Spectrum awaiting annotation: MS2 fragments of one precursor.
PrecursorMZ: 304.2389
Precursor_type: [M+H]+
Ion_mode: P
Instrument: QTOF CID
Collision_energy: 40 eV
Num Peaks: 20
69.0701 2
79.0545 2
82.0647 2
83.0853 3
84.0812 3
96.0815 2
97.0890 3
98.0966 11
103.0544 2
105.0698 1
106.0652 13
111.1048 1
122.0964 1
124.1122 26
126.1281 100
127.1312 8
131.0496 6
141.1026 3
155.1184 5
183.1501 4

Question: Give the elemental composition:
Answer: C18H29N3O
Question: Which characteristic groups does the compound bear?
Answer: amide, primary amine, tertiary amine, benzene ring, piperidine
Question: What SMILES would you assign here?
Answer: CCN1CCC(N(C)C(=O)CC(N)c2ccccc2)C(C)C1
